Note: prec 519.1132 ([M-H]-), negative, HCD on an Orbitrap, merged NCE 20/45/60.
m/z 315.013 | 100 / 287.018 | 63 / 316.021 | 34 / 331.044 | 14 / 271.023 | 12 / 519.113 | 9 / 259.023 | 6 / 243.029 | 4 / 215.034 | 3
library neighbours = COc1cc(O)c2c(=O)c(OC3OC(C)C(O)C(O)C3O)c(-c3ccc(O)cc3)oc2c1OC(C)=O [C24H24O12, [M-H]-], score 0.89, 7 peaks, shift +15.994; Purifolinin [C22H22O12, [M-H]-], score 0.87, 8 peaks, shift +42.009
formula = C24H24O13
precursor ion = C24H23O13-
rdbe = 13
class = Phenylpropanoids and polyketides > Flavonoids > Flavonoid glycosides
np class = Shikimates and Phenylpropanoids / Flavonoids / Flavonols
groups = ester; phenol; alcohol; methoxy; benzene ring
smiles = COc1c(O)cc(-c2oc3cc(O)cc(O)c3c(=O)c2OC2OC(C)C(OC(C)=O)C(O)C2O)cc1O
